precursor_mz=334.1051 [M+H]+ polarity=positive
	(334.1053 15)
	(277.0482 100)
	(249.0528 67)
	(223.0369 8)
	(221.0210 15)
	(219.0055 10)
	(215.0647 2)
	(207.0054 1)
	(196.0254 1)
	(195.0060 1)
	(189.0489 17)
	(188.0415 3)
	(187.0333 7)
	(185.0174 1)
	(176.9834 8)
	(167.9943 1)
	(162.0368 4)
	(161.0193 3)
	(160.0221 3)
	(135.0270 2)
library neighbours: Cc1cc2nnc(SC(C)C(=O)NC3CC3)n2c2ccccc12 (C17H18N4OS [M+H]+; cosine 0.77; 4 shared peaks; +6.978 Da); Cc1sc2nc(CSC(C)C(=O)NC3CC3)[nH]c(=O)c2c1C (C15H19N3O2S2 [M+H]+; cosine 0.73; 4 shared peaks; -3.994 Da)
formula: C16H19N3OS2
fragments: 277.0482 C13H13N2OS2+; 249.0528 C12H13N2S2+; 189.0489 C10H9N2S+
smiles: CC(Sc1ncnc2sc3c(c12)CCCC3)C(=O)NC1CC1
instrument: Bruker timsTOF Pro 2
collision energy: 20/40/60 eV combined
ccs: 178.2
